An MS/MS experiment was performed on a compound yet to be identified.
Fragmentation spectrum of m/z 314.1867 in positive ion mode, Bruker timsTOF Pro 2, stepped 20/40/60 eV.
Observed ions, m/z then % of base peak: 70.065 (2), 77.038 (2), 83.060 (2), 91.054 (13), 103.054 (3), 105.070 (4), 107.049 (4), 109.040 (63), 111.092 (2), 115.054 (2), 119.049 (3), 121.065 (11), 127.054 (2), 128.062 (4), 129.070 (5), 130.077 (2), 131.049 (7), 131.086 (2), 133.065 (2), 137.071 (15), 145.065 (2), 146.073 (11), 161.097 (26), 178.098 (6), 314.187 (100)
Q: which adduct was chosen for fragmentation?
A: [M+H]+
Q: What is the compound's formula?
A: C18H23N3O2
Q: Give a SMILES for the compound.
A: CCn1nc(C)cc1C(=O)N1CCCC1c1ccc(OC)cc1
Q: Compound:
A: 1-ethyl-5-[2-(4-methoxyphenyl)pyrrolidine-1-carbonyl]-3-methyl-1H-pyrazole
